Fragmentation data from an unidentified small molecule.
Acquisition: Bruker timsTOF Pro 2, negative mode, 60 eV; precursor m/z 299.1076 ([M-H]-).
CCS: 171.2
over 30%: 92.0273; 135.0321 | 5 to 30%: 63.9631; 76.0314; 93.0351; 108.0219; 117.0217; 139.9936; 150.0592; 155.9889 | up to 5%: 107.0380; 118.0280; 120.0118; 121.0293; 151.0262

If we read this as [M-H]-, the neutral should be 299.1076 + 1.0073 = 300.1149 Da.
We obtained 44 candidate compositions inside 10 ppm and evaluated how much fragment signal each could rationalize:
C12H18FN4O2P -0.9 ppm, 94%
C13H18ClFN4O -1.5 ppm, 87%
C13H20N2O4S +1.7 ppm, 100%
Unlike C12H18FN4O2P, C13H20N2O4S can explain m/z 63.9631, namely as O2S-.
Since C13H20N2O4S explains more fragment intensity than any rival, it was chosen (+1.7 ppm, RDBE 5).
Going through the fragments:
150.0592 C5H12NO2S-, loss of C8H7NO2
139.9936 C6H4O2S-, loss of C7H15N2O2
135.0321 C7H5NO2-, loss of C6H14NO2S
117.0217 C7H3NO-, loss of C6H16NO3S
107.0380 C6H5NO-, loss of C7H14NO3S
76.0314 C6H4-, loss of C7H15N2O4S
63.9631 O2S-, loss of C13H19N2O2
Substructures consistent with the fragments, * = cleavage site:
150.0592 *S(=O)(=O)NC(C)(C)CC
135.0321 *Oc1ccc(*)cc1C(N)=O
117.0217 *c1ccc(*)c(C(N)=O)c1
Final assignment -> 2-methoxy-5-[(2-methylbutan-2-yl)sulfamoyl]benzamide, C13H20N2O4S, O=S(=O)(NC(C)(C)CC)c1ccc(OC)c(C(N)=O)c1
